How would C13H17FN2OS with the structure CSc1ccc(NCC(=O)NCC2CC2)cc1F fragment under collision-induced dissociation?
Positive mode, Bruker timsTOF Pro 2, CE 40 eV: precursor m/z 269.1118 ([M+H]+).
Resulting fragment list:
123.048 6.5
127.002 6.0
142.013 6.8
155.021 57.2
170.044 100.0
172.041 7.3
CCS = 167.3
